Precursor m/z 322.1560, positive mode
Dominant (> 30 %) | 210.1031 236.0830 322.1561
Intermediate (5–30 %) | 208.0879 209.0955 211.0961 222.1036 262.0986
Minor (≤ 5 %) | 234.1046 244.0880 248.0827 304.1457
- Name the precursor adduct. [M+H]+
- What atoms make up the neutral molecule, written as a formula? C19H19N3O2
- 2D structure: O=C(Nc1ccc2[nH]c(-c3ccccc3)nc2c1)C1CCCOC1
- Common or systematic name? N-(2-phenyl-1H-1,3-benzodiazol-5-yl)oxane-3-carboxamide
- Which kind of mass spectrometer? Bruker timsTOF Pro 2
- Which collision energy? 40 eV
- Collision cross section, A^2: 184.4
